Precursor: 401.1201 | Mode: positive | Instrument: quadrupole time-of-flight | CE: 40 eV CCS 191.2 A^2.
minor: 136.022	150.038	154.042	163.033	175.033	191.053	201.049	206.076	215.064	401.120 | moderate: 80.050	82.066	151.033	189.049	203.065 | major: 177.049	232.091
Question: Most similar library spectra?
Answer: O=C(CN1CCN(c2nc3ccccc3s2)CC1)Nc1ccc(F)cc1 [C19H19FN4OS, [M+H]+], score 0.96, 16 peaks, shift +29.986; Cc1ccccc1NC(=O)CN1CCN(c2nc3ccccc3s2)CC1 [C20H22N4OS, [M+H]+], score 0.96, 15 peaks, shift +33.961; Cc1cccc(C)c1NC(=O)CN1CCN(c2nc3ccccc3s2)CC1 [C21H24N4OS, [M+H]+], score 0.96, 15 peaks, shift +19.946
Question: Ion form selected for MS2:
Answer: [M+H]+
Question: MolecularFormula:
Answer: C20H21ClN4OS
Question: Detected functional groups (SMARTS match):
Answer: amide, tertiary amine, benzene ring, piperazine, thiazole, aryl chloride
Question: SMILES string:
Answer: C1CN(CC(=O)Nc2c(C)cccc2Cl)CCN1c1nc2ccccc2s1
Question: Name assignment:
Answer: 2-[4-(1,3-benzothiazol-2-yl)piperazin-1-yl]-N-(2-chloro-6-methylphenyl)acetamide
